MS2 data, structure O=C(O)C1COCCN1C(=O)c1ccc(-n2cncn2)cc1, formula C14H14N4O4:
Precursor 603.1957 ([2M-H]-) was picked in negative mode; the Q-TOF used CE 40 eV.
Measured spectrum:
144.057 -> I=6 [C8H6N3-] | 188.047 -> I=100 | 257.104 -> I=7 [C13H13N4O2-] | 301.094 -> I=35 [C14H13N4O4-]
CCS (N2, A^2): 231.6
